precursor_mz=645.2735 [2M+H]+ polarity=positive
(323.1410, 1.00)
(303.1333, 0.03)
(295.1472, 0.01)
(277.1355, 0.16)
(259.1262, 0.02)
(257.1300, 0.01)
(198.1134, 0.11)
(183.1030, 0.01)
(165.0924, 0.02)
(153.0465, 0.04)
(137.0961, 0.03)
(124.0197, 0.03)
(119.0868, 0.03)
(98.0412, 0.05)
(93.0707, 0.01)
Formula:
C16H19FN2O4
Peak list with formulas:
124.0197 C6H3FNO+
What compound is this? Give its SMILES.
O=C(c1ccncc1F)N1CCC(C2CCC(C(=O)O)O2)CC1
Instrument:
Bruker timsTOF Pro 2
Which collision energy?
60 eV
Collision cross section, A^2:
248.5
